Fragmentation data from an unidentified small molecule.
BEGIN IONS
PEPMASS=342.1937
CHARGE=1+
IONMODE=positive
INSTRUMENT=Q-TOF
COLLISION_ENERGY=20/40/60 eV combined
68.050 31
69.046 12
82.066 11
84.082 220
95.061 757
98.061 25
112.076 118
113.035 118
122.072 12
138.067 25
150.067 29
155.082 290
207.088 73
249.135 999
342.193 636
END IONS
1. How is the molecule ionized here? [M+H]+
2. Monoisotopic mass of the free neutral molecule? 341.1852
3. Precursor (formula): C18H24N5O2+
4. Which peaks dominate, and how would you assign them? 249.135 C12H17N4O2+; 155.082 C7H11N2O2+; 113.035 C4H5N2O2+; 95.061 C5H7N2+; 84.082 C5H10N+
5. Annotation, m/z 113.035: C4H5N2O2+
6. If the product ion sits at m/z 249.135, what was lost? C6H7N
7. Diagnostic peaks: 84.082 = tetrahydropyridinium (piperidine type)
8. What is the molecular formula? C18H23N5O2
9. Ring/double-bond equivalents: 10
10. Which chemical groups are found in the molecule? lactam; urea; benzene ring; pyrazole
11. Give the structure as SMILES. CN(C(=O)NCCc1cn[nH]c1)C1CCCN(c2ccccc2)C1=O
